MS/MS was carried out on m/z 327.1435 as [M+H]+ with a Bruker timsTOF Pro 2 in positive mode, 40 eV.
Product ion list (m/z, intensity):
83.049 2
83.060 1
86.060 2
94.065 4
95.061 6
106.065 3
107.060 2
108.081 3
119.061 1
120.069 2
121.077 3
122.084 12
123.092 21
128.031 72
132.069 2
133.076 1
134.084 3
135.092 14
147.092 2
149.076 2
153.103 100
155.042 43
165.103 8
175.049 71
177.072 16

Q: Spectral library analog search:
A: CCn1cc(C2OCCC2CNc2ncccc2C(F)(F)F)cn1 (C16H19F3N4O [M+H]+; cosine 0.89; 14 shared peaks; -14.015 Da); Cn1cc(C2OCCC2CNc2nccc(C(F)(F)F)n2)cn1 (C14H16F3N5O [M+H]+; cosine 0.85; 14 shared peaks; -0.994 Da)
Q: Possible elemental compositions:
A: C15H17F3N4O (+2.4 ppm), C15H20F2N4S (-4.4 ppm), C12H24ClFN4OS (+5.8 ppm), C15H23ClN4S (+9.3 ppm); 46 CHNOPSFCl formulas within 10 ppm
Q: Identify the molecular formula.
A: C15H17F3N4O
Q: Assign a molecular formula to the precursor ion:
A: C15H18F3N4O+
Q: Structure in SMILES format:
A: Cn1nccc1C1OCCC1CNc1ncccc1C(F)(F)F
